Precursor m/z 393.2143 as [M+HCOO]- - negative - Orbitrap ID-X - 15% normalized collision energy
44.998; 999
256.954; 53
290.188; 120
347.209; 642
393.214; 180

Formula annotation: C18H28N4O3. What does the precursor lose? CH2O2 (formic acid from the adduct) to 347.209. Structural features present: amide; alcohol; tertiary amine; urea; benzene ring; piperidine. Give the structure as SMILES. CNC(=O)NCC(=O)NCC1CCN(CC(O)c2ccccc2)CC1.
